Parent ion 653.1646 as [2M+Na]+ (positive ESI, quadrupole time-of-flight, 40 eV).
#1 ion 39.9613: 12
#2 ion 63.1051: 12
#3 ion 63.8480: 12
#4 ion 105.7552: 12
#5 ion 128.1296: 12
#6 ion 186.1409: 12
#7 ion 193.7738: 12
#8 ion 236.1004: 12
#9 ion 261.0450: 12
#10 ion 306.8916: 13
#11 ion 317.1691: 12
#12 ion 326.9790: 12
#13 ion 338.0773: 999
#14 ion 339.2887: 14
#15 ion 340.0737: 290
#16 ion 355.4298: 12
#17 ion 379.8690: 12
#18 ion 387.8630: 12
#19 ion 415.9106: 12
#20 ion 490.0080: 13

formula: C15H14ClN5O
fragments: 338.0773 C15H14ClN5NaO+
